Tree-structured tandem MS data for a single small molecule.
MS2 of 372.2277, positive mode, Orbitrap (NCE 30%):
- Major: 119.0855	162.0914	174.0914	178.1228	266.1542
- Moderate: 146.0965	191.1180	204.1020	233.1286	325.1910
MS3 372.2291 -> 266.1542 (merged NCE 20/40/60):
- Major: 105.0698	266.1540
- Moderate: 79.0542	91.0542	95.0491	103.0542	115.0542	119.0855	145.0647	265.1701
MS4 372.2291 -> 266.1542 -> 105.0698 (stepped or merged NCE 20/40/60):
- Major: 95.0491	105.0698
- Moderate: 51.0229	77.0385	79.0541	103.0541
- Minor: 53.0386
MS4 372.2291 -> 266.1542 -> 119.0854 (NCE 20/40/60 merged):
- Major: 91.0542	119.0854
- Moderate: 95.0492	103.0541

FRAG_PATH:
C21H30N3O3+ -(C3H10N2O2)-> C18H20NO+ -(C10H11NO)-> C8H9+
So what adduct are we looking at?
[M+H]+
Formula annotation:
C21H29N3O3
Structure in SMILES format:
C1CNCCC12OC1(CNC(C)=O)CC2(C(=O)NCCc2ccccc2)C1
